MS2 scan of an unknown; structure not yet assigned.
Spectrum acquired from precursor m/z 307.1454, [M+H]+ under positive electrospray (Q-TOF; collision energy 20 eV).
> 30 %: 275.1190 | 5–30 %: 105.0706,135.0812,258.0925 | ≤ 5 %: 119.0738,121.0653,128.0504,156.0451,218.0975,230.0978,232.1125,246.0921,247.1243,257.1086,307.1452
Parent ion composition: C19H19N2O2+
Give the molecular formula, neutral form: C19H18N2O2
What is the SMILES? COCc1cccc(CNC(=O)c2nccc3ccccc23)c1
